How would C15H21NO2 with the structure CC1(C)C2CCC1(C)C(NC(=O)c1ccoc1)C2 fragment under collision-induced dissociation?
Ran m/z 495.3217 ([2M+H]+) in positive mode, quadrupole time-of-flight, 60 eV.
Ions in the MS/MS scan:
strong (>30%): 81.0698 [C6H9+] 112.0396 [C5H6NO2+]
medium (5-30%): 69.0338 [C4H5O+] 79.0551 [C6H7+] 95.0864 [C7H11+] 137.1345
weak (<5%): 95.0129 [C5H3O2+]
Ion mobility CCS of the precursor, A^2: 230.8
